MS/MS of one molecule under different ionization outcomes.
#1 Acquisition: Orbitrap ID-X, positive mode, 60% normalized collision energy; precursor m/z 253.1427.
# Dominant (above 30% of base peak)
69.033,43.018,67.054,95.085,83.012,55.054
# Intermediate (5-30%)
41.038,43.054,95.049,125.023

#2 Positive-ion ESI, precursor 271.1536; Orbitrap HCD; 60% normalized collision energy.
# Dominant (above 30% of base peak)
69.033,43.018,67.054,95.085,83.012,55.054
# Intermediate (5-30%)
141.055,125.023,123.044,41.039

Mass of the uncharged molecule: 270.1460 from 253.1427 as [M+H-H2O]+, 270.1463 from 271.1536 as [M+H]+.
So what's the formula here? C14H22O5
Product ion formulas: from the [M+H]+ precursor, 95.085 C7H11+, 83.012 C4H3O2+, 69.033 C4H5O+, 67.054 C5H7+, 43.018 C2H3O+
Name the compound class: Pyrans / Pyranones and derivatives
Compound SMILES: Cc1c(O)cc(CC(O)C(C)C(O)C(C)C)oc1=O
